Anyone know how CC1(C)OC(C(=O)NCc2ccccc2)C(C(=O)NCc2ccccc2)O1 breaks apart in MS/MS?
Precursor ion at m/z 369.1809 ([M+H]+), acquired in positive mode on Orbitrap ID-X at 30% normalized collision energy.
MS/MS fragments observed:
strong (>30%): 91.0542 148.1121 178.0864
medium (5-30%): 108.0807 176.0707 194.0812
weak (<5%): 83.0491 133.0649 181.1013 234.1126 369.1807
